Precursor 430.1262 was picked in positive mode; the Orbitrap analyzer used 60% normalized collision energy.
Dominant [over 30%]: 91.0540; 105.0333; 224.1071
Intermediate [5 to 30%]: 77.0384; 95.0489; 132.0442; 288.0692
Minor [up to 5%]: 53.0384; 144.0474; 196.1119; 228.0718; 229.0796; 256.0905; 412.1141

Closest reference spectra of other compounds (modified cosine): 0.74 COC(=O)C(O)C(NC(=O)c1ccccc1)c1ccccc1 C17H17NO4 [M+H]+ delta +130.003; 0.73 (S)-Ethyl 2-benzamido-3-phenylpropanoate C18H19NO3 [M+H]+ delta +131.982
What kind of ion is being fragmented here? [M+H]+
Molecular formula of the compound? C21H23N3O3S2
Q: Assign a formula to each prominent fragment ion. 288.0692 C15H14NO3S+; 229.0796 C13H13N2S+; 105.0333 C7H5O+; 91.0540 C7H7+; 77.0384 C6H5+
Which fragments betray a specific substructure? 105.0333 = benzoyl, 91.0540 = benzyl/tropylium, 77.0384 = phenyl
What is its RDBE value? 12
Connectivity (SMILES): O=C(Nc1nc(C(C)C)cs1)c1ccc(S(=O)(=O)N(C)Cc2ccccc2)cc1
